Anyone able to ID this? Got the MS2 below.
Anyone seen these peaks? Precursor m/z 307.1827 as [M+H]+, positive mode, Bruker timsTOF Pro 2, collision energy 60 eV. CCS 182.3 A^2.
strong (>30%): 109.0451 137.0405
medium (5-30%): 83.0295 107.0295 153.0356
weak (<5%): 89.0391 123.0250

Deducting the [M+H]+ adduct from the precursor gives 307.1827 - 1.0073 = 306.1754 Da.
Within 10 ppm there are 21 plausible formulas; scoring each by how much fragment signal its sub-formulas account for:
C10H23FN8S +1.2 ppm, 91%
C17H23FN2O2 +3.5 ppm, 100%
C12H21F3N6 -8.3 ppm, 64%
C10H20F2N8O +8.5 ppm, 64%
C22H23F -9.7 ppm, 94%
Annotation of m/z 153.0356 as C8H6FO2+ requires C17H23FN2O2; C22H23F cannot supply it.
Of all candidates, C17H23FN2O2 explains the product ions best (+3.5 ppm, RDBE 7).
Annotated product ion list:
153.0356 C8H6FO2+, loss of C9H18N2
137.0405 C8H6FO+, loss of C9H18N2O
109.0451 C7H6F+, loss of C10H18N2O2; fluorobenzyl
107.0295 C7H4F+, loss of C10H20N2O2
89.0391 C7H5+, loss of C10H19FN2O2
Rough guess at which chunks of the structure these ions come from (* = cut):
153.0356 *OCc1cc(C(*)=O)ccc1F
109.0451 *Cc1cc(*)ccc1F
107.0295 *Cc1cc(*)ccc1F
The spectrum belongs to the C17H23FN2O2 compound NC1CCCN(C(=O)c2ccc(F)c(COCC3CC3)c2)C1.
